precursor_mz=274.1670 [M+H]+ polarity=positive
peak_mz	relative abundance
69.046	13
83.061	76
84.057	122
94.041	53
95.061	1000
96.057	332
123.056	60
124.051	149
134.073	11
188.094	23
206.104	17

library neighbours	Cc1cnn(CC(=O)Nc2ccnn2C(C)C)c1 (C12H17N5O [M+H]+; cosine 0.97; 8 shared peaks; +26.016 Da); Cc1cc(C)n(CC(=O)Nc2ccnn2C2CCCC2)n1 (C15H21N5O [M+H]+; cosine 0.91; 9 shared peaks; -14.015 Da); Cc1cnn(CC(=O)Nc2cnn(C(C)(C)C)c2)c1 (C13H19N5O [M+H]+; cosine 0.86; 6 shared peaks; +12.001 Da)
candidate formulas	C11H20FN5O2 (-1.4 ppm), C6H21ClFN9 (+1.7 ppm), C14H19N5O (+2.8 ppm), C12H24N3O2P (-3.3 ppm), C13H24ClN3O (-3.9 ppm); 10 CHNOPSFCl formulas within 10 ppm
formula	C14H19N5O
precursor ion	C14H20N5O+
smiles	c1cc(NC(=O)Cn2cc(C)cn2)n(C2CCCC2)n1
instrument	Bruker timsTOF Pro 2
collision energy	40 eV
ccs	164.2
